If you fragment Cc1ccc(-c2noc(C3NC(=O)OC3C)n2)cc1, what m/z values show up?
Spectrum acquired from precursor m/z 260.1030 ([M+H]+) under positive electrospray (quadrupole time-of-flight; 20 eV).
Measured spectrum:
- 30-100%: 216.0769 [C11H10N3O2+]; 242.0934 [C13H12N3O2+]
- 5-30%: 159.0555 [C9H7N2O+]
- 0-5%: 188.0806 [C10H10N3O+]; 214.0956 [C12H12N3O+]; 260.1016 [C13H14N3O3+]
CCS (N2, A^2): 153.7
